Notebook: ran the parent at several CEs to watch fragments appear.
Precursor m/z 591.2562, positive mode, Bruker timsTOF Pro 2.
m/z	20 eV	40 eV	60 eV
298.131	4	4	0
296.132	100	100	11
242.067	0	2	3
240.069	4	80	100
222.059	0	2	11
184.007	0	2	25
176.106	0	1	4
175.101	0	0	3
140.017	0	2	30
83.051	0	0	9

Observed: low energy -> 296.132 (C15H22NO3S+) base peak; high energy -> 240.069 (C11H14NO3S+) base peak.
ADDUCT	[2M+H]+
FORMULA	C15H21NO3S
SMILES	CC1CC1C(=O)Nc1ccc(S(=O)(=O)C(C)(C)C)cc1
